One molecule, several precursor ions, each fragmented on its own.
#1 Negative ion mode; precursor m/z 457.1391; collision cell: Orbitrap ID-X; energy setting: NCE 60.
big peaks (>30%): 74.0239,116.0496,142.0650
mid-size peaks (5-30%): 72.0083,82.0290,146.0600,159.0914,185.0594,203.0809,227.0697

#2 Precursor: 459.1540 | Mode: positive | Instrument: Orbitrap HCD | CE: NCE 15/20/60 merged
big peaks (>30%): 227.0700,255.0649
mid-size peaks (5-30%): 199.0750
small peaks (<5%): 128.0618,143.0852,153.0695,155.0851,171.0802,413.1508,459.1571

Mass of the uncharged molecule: 458.1464 from 457.1391 as [M-H]-, 458.1467 from 459.1540 as [M+H]+.
{"formula": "C26H22N2O6", "fragments": "from the [M-H]- precursor, 203.0809 C11H11N2O2-, 185.0594 C12H9O2-, 142.0650 C10H8N-, 116.0496 C8H6N-, 74.0239 C2H4NO2-", "class": "Phenylpropanoids and polyketides > Coumarins and derivatives > Furanocoumarins", "name": "EiM07-29544", "smiles": "c1(CC(=O)NC(Cc2c[nH]c3ccccc23)C(=O)O)c(C)c2cc3c(C)coc3cc2oc1=O"}
